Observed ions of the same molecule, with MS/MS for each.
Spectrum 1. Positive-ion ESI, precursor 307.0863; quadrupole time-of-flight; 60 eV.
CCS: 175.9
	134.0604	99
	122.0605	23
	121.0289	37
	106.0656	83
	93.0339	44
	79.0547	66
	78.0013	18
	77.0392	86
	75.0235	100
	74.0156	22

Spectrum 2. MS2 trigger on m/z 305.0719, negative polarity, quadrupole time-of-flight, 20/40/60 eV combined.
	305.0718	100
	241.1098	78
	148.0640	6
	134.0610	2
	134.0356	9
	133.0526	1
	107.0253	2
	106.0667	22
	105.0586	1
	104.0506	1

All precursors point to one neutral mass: 306.0790 from 307.0863 as [M+H]+; 306.0792 from 305.0719 as [M-H]-.
So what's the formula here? C13H14N4O3S. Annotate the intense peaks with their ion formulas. from the [M+H]+ precursor, 134.0604 C8H8NO+; 106.0656 C7H8N+; 79.0547 C6H7+; 77.0392 C6H5+; 75.0235 C6H3+. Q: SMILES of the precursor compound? CNS(=O)(=O)c1ccc(C(=O)NCc2ncccn2)cc1.
